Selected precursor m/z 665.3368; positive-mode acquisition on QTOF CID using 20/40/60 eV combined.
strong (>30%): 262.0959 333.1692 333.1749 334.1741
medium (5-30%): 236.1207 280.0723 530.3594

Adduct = [2M+H]+
Formula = C20H20N4O
Groups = amide; tertiary amine; benzene ring; pyridine
Smiles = CN(C)C1CN(C(=O)c2cc(-c3ccncc3)nc3ccccc23)C1
Name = N,N-dimethyl-1-[2-(pyridin-4-yl)quinoline-4-carbonyl]azetidin-3-amine
